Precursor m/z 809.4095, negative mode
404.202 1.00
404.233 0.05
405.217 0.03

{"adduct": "[2M-H]-", "formula": "C21H31N3O3S", "rdbe": "8", "instrument": "Bruker timsTOF Pro 2", "collision_energy": "20/40/60 eV combined", "ccs": "285.7"}
